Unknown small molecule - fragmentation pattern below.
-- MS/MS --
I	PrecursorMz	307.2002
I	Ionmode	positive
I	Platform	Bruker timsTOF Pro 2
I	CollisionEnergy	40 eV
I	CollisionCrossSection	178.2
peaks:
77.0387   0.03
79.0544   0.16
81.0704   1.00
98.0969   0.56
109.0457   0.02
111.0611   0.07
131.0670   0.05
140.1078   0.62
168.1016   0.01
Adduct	[M+H]+
Formula	C15H25F3N2O
Smiles	CC(=O)NC1CCC(NC2CCC(C(F)(F)F)CC2)CC1
